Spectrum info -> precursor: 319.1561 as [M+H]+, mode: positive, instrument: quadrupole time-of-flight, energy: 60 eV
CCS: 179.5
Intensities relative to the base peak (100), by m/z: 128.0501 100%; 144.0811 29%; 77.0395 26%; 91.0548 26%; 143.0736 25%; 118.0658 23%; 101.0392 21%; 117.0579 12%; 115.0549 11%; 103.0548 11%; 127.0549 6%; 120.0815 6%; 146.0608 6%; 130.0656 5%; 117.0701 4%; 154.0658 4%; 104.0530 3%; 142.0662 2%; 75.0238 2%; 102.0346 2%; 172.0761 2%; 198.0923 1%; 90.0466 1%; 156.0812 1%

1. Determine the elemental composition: C19H18N4O
2. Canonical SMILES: c1ccccc1-n1nnc(CC(=O)N2CCc3ccccc32)c1C
